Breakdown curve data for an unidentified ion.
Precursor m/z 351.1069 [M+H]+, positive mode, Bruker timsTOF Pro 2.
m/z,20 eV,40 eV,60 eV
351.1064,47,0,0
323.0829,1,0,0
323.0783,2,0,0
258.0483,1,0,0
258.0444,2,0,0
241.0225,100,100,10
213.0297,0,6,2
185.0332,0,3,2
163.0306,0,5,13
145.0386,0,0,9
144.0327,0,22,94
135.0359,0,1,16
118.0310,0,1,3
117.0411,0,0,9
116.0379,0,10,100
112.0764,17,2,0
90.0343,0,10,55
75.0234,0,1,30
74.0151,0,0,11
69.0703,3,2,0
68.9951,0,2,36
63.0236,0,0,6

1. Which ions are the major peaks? 75.0234 C6H3+; 68.9951 CF3+
2. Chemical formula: C16H13F3N4O2
3. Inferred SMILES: FC(F)(F)c1nc(-c2ccc(-c3nc(C4CCCC4)no3)cc2)no1
